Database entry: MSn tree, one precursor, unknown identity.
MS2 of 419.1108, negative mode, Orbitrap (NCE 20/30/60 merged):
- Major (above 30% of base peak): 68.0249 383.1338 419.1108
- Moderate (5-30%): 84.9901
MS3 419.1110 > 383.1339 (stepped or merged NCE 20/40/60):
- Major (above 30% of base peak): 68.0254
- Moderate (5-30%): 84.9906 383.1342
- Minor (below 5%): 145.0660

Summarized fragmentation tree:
C17H19ClF3N4O3- -(ClH)-> C17H18F3N4O3-
Which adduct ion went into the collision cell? [M+Cl]-
Elemental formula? C17H19F3N4O3
Can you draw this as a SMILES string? O=C(CCn1ccnn1)NC1(c2cccc(OC(F)(F)F)c2)CCOCC1
